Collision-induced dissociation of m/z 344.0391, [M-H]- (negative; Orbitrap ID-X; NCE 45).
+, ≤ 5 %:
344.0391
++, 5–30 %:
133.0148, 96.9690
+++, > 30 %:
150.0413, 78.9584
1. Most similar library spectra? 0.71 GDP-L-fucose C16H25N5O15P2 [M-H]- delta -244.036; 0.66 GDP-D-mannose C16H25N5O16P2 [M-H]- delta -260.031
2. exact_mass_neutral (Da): 345.0474
3. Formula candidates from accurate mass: C11H20ClNO5S2 (-2.2 ppm), C10H12N5O7P (-3.1 ppm), C9H11ClF3N5O4 (+3.5 ppm), C7H8ClF4N9O (-3.7 ppm); 56 CHNOPSFCl formulas within 5 ppm
4. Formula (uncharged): C10H12N5O7P
5. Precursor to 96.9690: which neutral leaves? C10H9N5O3
6. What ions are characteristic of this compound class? 96.9690 = dihydrogen phosphate; 78.9584 = metaphosphate
7. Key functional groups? alcohol; phosphate; guanidine
8. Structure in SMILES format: NC1=NC(=O)C2N=CN(C3OC4COP(=O)(O)OC4C3O)C2=N1
